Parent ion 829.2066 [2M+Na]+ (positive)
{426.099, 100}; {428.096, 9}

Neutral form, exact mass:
403.1090
Which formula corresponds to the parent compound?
C20H21NO6S
Determine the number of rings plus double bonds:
11
Deduced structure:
O=C(O)C1(c2ccccc2)CCN(S(=O)(=O)c2ccc3c(c2)OCCO3)CC1
Which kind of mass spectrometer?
Bruker timsTOF Pro 2
Which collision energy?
60 eV
CCS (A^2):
289.0
